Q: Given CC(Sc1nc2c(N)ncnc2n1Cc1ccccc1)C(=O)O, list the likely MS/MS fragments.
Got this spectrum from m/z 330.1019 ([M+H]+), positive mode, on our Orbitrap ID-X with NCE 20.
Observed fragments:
91.0541:16[C7H7+] 258.0809:10[C12H12N5S+] 312.0916:4[C15H14N5OS+] 330.1019:100[C15H16N5O2S+]
